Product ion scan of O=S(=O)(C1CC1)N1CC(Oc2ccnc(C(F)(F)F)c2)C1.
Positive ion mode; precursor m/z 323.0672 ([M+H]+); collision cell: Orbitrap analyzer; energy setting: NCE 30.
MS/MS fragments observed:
strong (>30%): 105.000 [C3H5O2S+] 160.043 [C6H10NO2S+]
medium (5-30%): 41.039 [C3H5+] 42.034 [C2H4N+] 54.034 [C3H4N+] 56.049 [C3H6N+] 107.016 [C3H7O2S+]
weak (<5%): 61.011 [C2H5S+] 67.054 69.070 89.005 [C3H5OS+] 96.081
